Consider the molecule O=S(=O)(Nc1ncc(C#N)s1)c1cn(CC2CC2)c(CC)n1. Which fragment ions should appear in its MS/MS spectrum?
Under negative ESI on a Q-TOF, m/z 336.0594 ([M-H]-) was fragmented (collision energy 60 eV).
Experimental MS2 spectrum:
low abundance, below 5%	121.9816 [C4N3S-]
abundant, above 30% of base peak	90.0099,95.9784 [C3N2S-],122.9895
